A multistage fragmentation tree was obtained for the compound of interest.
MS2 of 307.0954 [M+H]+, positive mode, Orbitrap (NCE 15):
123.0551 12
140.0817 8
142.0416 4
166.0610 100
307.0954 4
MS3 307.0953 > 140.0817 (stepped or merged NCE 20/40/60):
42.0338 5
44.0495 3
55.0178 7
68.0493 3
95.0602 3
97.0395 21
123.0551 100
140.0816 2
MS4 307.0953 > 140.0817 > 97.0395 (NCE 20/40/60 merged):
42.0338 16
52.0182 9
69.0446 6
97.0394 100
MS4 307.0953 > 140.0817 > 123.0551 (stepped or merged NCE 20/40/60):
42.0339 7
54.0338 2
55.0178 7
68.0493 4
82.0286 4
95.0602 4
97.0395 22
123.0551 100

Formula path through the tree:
C14H16ClN4O2+ -(C8H6ClNO)-> C6H10N3O+ -(C2H5N)-> C4H5N2O+
C14H16ClN4O2+ -(C8H6ClNO)-> C6H10N3O+ -(H3N)-> C6H7N2O+
FORMULA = C14H15ClN4O2
SMILES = Cc1c(Cl)cccc1NC(=O)NCCn1ncccc1=O
